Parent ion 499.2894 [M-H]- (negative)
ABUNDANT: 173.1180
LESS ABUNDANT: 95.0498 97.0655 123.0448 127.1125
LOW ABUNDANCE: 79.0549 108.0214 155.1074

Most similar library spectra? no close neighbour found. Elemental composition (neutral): C26H44O9. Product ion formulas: 173.1180 C9H17O3-, 123.0448 C7H7O2-, 97.0655 C6H9O-. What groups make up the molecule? carboxylic acid, ester, alcohol, epoxide, long alkyl chain. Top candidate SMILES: CC(=CC(=O)OCCCCCCCCC(=O)O)CC1OCC(CC2OC2C(C)C(C)O)C(O)C1O. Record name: Mupirocin. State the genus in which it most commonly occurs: Pseudomonas. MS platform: Orbitrap ID-X. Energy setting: NCE 60.
